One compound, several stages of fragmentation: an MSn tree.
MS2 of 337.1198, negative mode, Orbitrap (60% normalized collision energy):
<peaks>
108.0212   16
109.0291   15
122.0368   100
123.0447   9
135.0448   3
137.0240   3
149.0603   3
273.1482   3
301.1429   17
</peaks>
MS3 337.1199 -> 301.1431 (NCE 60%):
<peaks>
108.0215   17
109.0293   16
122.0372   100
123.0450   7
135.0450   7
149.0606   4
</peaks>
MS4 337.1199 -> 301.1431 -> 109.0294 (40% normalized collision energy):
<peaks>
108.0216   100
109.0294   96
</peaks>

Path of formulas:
C18H22ClO4- -(ClH)-> C18H21O4- -(C12H16O2)-> C6H5O2-
Q: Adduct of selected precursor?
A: [M+Cl]-
Q: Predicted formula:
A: C18H22O4
Q: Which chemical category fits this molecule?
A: Lignans, neolignans and related compounds / Dibenzylbutane lignans
Q: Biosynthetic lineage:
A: Shikimates and Phenylpropanoids / Lignans
Q: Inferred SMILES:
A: CC(Cc1ccc(O)c(O)c1)C(C)Cc1ccc(O)c(O)c1
Q: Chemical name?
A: Masoprocol
Q: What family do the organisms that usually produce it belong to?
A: Zygophyllaceae
